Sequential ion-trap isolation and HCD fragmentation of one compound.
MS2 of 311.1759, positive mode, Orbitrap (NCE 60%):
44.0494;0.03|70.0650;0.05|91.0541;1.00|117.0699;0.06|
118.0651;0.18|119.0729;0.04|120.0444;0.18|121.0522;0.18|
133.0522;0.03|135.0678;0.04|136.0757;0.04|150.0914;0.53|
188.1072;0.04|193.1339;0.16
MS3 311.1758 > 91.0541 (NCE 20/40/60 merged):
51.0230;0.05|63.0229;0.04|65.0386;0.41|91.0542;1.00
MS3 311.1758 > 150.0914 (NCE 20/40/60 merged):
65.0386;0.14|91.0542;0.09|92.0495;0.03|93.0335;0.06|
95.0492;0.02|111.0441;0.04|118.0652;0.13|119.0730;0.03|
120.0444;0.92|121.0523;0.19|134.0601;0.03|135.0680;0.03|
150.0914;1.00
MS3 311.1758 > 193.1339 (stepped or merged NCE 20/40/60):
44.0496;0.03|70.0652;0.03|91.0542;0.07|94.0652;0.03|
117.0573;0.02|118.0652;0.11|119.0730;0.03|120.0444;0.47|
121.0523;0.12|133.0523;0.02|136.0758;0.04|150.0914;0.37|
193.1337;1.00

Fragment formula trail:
C19H23N2O2+ -(C12H16N2O2)-> C7H7+
C19H23N2O2+ -(C10H11NO)-> C9H12NO+
C19H23N2O2+ -(C8H6O)-> C11H17N2O+
{"adduct": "[M+H]+", "formula": "C19H22N2O2", "smiles": "COc1ccccc1N1CCN(C(=O)Cc2ccccc2)CC1", "name": "PTGR2-IN-1"}
